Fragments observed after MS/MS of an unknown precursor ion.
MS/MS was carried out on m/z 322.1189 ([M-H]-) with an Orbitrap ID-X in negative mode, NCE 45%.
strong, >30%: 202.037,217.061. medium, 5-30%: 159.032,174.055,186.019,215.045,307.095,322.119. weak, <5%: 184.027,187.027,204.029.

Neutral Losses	CH3 (a methyl radical) to 307.095
Formula	C18H17N3O3
Smiles	COc1ccc2c(=O)c(C(=O)NCCc3ccccn3)c[nH]c2c1
